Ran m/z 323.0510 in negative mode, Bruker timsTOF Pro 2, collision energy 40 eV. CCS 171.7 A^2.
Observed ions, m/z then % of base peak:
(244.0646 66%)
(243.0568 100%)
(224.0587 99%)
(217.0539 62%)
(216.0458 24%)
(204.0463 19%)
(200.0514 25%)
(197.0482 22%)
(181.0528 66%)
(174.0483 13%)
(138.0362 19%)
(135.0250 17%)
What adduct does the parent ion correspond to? [M-H]-
So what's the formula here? C14H13FN2O4S
Structure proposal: COc1ccc(S(=O)(=O)Nc2cccc(C(N)=O)c2)c(F)c1
Best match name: 3-(2-fluoro-4-methoxybenzenesulfonamido)benzamide
